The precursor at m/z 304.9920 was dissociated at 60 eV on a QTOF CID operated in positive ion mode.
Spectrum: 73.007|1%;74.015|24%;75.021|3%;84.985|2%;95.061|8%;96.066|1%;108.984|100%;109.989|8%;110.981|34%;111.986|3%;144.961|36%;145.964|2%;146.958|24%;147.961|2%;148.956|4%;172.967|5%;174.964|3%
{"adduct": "[M+H]+", "precursor_ion": "C11H11Cl2N2O2S+", "formula": "C11H10Cl2N2O2S", "groups": "benzene ring, pyrazole, aryl chloride", "smiles": "c1(C)cc(C)n(S(=O)(=O)c2ccc(Cl)c(Cl)c2)n1"}
